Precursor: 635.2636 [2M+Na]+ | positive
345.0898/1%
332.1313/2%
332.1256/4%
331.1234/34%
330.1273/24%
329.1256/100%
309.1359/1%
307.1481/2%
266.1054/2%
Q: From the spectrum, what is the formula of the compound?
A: C14H19ClN6
Q: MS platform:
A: Bruker timsTOF Pro 2
Q: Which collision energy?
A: stepped 20/40/60 eV
Q: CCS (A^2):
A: 247.1
